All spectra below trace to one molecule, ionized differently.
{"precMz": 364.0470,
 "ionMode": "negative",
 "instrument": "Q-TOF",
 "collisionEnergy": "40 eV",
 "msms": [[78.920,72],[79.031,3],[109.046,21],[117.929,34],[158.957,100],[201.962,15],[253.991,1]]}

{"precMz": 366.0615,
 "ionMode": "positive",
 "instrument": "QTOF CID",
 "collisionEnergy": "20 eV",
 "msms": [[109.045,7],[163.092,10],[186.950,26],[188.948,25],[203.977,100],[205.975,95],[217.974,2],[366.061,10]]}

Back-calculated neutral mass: 365.0543 from 364.0470 as [M-H]-; 365.0542 from 366.0615 as [M+H]+.
What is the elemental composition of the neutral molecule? C16H17BrFN3O. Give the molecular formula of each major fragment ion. from the [M+H]+ precursor, 203.977 C5H7BrN3O+, 186.950 C5H4BrN2O+, 163.092 C11H12F+, 109.045 C7H6F+. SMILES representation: Cc1n[nH]c(C(=O)NC2(Cc3cccc(F)c3)CCC2)c1Br. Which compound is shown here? 4-bromo-N-{1-[(3-fluorophenyl)methyl]cyclobutyl}-3-methyl-1H-pyrazole-5-carboxamide.
